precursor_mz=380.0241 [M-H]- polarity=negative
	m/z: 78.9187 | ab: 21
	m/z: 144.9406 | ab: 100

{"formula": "C15H16BrN3O4", "smiles": "O=C(O)C1CCCCN1C(=O)c1ccc(Cn2cc(Br)cn2)o1", "instrument": "Bruker timsTOF Pro 2", "collision_energy": "60 eV", "ccs": "183.1"}
